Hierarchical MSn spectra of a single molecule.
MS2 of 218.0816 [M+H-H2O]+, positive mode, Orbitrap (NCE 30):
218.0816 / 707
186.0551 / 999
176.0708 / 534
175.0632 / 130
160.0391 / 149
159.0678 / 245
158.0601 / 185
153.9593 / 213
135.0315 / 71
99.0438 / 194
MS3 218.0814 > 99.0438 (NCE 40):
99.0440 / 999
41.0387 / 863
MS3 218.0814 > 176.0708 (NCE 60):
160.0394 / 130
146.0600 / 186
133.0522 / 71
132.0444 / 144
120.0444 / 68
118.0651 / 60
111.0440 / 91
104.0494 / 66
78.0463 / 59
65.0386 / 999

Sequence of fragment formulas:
C12H12NO3+ -(C7H5NO)-> C5H7O2+
C12H12NO3+ -(C2H2O)-> C10H10NO2+
- Which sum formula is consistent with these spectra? C12H13NO4
- What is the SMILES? COC(=O)CC1CC(c2ccc(O)cc2)=NO1
- Give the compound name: 3-(4-HYDROXYPHENYL)-4,5-DIHYDRO-5-ISOXAZOLE-ACETIC ACID METHYL ESTER
